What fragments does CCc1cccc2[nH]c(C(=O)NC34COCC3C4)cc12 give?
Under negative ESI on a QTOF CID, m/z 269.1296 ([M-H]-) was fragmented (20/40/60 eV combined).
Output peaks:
strong (>30%): 129.059 143.074 144.082 228.091 269.130
medium (5-30%): 187.088 226.076 241.099
